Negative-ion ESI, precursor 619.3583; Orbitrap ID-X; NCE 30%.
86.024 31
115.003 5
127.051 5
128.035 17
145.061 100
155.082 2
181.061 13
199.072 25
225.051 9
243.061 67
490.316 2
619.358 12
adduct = [M-H]-
formula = C33H52N2O9
precursor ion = C33H51N2O9-
name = GSTO-IN-2
smiles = CC(CCC(=O)O)C1CCC2C3CCC4CC(OC(=O)C(CC(=O)O)NC(=O)CCC(N)C(=O)O)CCC4(C)C3CCC12C
